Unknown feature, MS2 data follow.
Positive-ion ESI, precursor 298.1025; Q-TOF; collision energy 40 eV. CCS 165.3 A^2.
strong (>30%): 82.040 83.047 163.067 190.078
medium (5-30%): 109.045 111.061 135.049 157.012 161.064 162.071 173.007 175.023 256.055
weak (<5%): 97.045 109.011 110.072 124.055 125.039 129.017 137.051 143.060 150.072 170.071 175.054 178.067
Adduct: [M+H]+
Neutral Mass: 297.0947
Precursor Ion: C13H17FN3O2S+
Fragments: 157.012 C7H6FOS+, 109.045 C7H6F+, 82.040 C3H4N3+
Diagnostic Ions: 109.045 = fluorobenzyl
Formula: C13H16FN3O2S
Rdbe: 7
Groups: sulfonamide, benzene ring, pyrazole, aryl fluoride
Smiles: Cc1ccc(F)c(S(=O)(=O)Nc2ccnn2C(C)C)c1
